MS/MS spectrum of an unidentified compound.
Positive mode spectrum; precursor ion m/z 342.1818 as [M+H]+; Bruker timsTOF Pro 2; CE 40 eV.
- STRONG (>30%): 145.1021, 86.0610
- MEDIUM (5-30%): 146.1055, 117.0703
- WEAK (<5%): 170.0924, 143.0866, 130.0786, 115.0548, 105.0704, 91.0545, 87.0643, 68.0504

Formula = C19H23N3O3
Smiles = C1CCc2ccc(CC(=O)N3CC(O)CC3c3nc(C)no3)cc2C1
